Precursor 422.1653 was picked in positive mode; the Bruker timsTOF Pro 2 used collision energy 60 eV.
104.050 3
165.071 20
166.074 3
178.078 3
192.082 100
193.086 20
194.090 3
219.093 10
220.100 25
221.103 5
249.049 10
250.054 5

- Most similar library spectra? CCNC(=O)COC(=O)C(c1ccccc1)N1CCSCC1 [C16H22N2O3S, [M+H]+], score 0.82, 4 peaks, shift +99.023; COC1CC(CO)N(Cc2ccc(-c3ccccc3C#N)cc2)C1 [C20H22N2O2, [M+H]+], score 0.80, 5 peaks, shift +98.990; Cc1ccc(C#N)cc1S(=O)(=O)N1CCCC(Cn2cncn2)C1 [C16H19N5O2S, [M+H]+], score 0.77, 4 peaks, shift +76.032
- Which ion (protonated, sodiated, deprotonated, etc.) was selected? [M+H]+
- What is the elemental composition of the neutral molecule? C22H23N5O2S
- Peak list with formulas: 249.049 C15H9N2S+
- Best-matching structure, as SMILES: CC(C)(C)NC(=O)NC(=O)CSc1nnc(-c2ccccc2)c(-c2ccccc2)n1
